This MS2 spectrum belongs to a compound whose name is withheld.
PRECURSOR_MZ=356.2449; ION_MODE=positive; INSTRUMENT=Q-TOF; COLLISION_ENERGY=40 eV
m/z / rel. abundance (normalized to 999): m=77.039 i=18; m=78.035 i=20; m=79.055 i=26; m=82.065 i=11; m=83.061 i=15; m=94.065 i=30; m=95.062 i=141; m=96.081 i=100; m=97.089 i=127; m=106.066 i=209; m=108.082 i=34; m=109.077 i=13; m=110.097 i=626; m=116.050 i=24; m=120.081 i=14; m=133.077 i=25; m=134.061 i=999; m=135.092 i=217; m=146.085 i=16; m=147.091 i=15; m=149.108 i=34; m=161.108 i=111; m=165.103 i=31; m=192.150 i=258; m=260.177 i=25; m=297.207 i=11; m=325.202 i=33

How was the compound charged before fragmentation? [M+H]+. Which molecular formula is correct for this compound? C20H29N5O. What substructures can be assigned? amide, tertiary amine, pyridine, piperidine, pyrazole. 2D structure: C1CCN(C)C(c2ccnn2C)C1CN(C)C(=O)c1ccncc1CC.
